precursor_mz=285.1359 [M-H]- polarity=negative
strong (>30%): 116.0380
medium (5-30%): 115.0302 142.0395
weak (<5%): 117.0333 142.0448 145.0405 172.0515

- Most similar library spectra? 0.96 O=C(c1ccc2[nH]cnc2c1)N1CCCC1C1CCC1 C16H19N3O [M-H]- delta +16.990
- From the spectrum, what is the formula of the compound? C15H18N4O2
- Best-matching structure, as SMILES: O=C(c1ccc2[nH]cnc2c1)N1CC(N2CCOCC2)C1
- MS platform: Bruker timsTOF Pro 2
- Collision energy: 60 eV
- CCS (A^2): 176.2
